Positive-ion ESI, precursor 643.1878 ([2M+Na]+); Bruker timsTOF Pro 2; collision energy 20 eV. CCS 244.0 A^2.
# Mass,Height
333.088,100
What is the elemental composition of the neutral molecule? C14H18N2O4S.
